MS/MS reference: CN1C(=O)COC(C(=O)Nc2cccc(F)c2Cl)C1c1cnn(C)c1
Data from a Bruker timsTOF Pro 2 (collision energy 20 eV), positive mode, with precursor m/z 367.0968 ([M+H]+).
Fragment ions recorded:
109.0763 12 [C6H9N2+] | 114.0553 11 [C5H8NO2+] | 123.0554 5 [C6H7N2O+] | 125.0706 4 [C6H9N2O+] | 138.1023 6 [C7H12N3+]
139.0507 3 [C6H7N2O2+] | 165.0660 4 [C8H9N2O2+] | 194.0928 28 [C9H12N3O2+] | 196.1083 52 [C9H14N3O2+] | 222.0877 90 [C10H12N3O3+]
278.0487 3 [C13H10ClFN3O+] | 367.0972 100 [C16H17ClFN4O3+]
